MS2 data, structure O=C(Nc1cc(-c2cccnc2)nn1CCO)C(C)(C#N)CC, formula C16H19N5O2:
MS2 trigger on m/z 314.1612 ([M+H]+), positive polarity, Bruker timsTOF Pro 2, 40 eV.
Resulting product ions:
231.088;999 = C11H11N4O2+
160.075;376
173.082;304 = C9H9N4+
161.082;237 = C8H9N4+
187.098;144 = C10H11N4+
314.161;129 = C16H20N5O2+
187.062;109 = C9H7N4O+
154.087;81
284.115;59 = C14H14N5O2+
131.061;58
82.066;49 = C5H8N+
126.055;37
CCS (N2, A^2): 184.1
